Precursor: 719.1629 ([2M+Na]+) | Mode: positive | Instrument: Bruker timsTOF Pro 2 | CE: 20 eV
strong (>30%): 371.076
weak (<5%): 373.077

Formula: C18H12N4O4
Precursor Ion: C36H24N8NaO8+
